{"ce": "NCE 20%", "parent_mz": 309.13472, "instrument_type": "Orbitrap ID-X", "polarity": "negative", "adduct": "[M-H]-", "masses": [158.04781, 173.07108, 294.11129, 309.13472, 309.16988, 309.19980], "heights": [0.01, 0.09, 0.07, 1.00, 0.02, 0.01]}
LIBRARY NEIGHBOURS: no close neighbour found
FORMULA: C17H18N4O2
SMILES: COc1ccc(-c2[nH]ncc2C(=O)NCCn2cccc2)cc1
NAME: 3-(4-methoxyphenyl)-N-[2-(1H-pyrrol-1-yl)ethyl]-1H-pyrazole-4-carboxamide
